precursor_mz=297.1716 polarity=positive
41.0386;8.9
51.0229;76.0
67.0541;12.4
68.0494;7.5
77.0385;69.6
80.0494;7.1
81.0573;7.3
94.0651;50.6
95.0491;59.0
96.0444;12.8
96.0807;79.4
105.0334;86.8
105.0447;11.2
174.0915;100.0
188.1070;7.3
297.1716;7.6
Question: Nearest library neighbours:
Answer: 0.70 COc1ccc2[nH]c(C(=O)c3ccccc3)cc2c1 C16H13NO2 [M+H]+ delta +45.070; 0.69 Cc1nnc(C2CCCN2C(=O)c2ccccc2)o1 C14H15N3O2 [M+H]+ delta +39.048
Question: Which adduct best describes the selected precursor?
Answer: [M+H]+
Question: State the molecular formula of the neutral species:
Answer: C17H20N4O
Question: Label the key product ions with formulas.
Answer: 174.0915 C11H12NO+; 105.0334 C7H5O+; 96.0807 C6H10N+
Question: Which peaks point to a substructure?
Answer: 105.0334 = benzoyl, 77.0385 = phenyl
Question: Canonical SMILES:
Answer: O=C(c1ccccc1)N1CCC(Cn2cc(C3CC3)nn2)C1
Question: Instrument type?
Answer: Orbitrap ID-X, MSn scans merged into one pseudo-MS2
Question: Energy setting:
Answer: NCE 15/20/30/40/60 merged
